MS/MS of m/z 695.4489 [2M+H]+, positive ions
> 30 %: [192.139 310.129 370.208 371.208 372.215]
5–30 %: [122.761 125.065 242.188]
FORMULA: C19H29N3O3
FRAGMENTS: 242.188 C12H24N3O2+; 192.139 C12H18NO+
SMILES: CC(C)(C)C(NC(N)=O)C(=O)N1CCC(COc2ccccc2)CC1
INSTRUMENT: Bruker timsTOF Pro 2
COLLISION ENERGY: 60 eV
CCS: 248.9
